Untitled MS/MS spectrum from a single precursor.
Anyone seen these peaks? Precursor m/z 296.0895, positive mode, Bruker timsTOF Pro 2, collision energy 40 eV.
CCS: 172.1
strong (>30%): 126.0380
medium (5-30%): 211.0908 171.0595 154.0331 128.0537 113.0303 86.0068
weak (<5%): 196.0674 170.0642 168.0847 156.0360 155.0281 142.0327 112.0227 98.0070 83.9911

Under [M+H]+, neutral M equals 296.0895 - 1.0073 = 295.0822 Da.
Filtering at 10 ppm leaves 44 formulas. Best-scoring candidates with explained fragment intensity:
C10H18FN3O2S2 -0.8 ppm, 100%
C8H12F3N7S -1.6 ppm, 100%
C11H22NO2PS2 -2.5 ppm, 100%
C13H17N3OS2 +3.1 ppm, 100%
C9H17N3O6S -5.4 ppm, 100%
Fragment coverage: C13H17N3OS2 equals C8H12F3N7S. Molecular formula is C13H17N3OS2 (+3.1 ppm, RDBE 7).
Explaining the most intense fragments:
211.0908 C10H15N2OS+, loss of C3H3NS
171.0595 C7H11N2OS+, loss of C6H7NS
156.0360 C6H8N2OS+, loss of C7H10NS
154.0331 C7H8NOS+, loss of C6H10N2S
128.0537 C6H10NS+, loss of C7H8N2OS
126.0380 C6H8NS+, loss of C7H10N2OS
113.0303 C5H7NS+, loss of C8H11N2OS
112.0227 C5H6NS+, loss of C8H12N2OS
86.0068 C3H4NS+, loss of C10H14N2OS
Result: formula C13H17N3OS2, SMILES CC(C)c1ncc(C(=O)NC(C)(C)c2nccs2)s1
